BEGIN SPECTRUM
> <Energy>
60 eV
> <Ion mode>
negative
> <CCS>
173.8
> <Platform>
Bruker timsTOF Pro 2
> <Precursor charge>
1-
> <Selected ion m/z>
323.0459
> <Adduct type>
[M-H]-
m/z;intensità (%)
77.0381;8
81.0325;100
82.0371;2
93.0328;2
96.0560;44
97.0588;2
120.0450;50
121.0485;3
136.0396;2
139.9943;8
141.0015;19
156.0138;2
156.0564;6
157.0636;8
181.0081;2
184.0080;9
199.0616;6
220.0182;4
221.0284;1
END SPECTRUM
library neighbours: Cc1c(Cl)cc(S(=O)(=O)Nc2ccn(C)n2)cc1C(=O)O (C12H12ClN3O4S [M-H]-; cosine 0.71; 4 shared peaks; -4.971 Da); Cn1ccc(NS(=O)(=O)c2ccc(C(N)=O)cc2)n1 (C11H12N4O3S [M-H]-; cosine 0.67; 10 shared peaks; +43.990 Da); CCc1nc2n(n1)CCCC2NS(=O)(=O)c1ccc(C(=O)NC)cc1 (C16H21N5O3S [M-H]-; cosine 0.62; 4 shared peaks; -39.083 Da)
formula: C12H12N4O5S
precursor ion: C12H11N4O5S-
fragments: 141.0015 C6H5O2S-; 120.0450 C7H6NO-; 96.0560 C4H6N3-
smiles: c1cc(C(N)=O)cc(S(=O)(=O)Nc2cc(C(=O)O)n(C)n2)c1
